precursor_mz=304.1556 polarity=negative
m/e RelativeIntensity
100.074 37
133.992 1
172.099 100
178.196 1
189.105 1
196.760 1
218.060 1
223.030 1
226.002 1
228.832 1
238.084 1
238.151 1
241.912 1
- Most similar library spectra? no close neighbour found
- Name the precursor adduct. [M-H]-
- Neutral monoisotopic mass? 305.1627
- Possible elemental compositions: C17H23NO4 (+0.6 ppm), C10H23N7O2S (-1.7 ppm), C12H24ClN5O2 (+3.4 ppm), C11H24N5O3P (+3.9 ppm); 18 CHNOPSFCl formulas within 10 ppm
- Neutral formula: C17H23NO4
- Identify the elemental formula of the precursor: C17H22NO4-
- What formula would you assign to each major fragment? 172.099 C8H14NO3-
- Proposed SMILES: Cc1ccc(CC(=O)N(CCC(=O)O)C2CCOCC2)cc1
- Which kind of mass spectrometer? Bruker timsTOF Pro 2
- Energy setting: 40 eV
- CCS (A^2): 202.8
